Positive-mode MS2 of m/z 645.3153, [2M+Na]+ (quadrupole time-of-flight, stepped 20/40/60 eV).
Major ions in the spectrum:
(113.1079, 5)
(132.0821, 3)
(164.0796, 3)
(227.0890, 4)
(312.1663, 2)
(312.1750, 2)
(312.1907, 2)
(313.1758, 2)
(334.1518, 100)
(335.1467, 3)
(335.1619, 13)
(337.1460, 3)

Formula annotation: C18H21N3O2. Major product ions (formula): 334.1518 C18H21N3NaO2+, 132.0821 C9H10N+. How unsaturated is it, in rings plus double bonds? 10. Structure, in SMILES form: COc1ccc(C2CCCN2C(=O)c2ccnc(CN)c2)cc1.
